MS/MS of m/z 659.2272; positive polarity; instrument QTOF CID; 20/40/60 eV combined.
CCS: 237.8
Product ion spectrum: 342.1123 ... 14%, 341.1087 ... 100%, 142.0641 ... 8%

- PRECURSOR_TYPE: [2M+Na]+
- What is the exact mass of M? 318.1191
- What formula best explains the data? C14H17F3N2O3
- Output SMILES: O=C(NCCOc1ccc(F)cc1F)N1CC(F)CC1CO
